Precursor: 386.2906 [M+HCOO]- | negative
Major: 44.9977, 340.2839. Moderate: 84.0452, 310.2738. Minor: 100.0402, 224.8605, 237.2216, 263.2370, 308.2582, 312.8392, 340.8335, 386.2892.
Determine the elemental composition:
C20H39NO3
Proposed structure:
CCCCCCCCCCCCCC=CC(O)C(CO)NC(C)=O
Assigned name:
N-acetylsphingosine
Instrument:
Orbitrap ID-X, MSn scans merged into one pseudo-MS2
Energy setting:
NCE 15/20/40/60 merged
